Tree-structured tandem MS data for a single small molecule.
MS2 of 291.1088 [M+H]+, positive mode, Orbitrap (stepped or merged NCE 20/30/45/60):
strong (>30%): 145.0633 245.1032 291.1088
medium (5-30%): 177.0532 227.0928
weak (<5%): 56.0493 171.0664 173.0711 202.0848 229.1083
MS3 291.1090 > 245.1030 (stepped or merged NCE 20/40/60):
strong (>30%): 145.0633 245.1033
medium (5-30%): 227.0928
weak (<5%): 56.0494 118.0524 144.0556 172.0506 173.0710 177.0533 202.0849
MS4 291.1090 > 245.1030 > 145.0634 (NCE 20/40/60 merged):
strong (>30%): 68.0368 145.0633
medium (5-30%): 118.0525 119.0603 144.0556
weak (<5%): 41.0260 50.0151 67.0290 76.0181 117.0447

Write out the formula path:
C13H15N4O4+ -(CH2O2)-> C12H13N4O2+ -(C4H6NO2)-> C8H7N3+
Question: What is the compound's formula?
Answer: C13H14N4O4
Question: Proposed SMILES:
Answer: CC(O)(CNC(=O)c1ccc(-n2ccnc2)nc1)C(=O)O
